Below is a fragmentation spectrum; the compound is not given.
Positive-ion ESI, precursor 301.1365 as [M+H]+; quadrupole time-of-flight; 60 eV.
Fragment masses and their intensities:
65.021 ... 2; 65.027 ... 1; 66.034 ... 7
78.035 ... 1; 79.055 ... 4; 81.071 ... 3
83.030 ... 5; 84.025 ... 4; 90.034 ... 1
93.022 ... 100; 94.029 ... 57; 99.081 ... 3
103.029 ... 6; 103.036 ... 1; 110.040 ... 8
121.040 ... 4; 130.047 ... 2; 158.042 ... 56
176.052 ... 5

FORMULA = C14H18F2N2O3
NAME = 6-(2,2-difluoroethoxy)-N-(3-methyloxan-3-yl)pyridine-2-carboxamide
SMILES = CC1(NC(=O)c2cccc(OCC(F)F)n2)CCCOC1
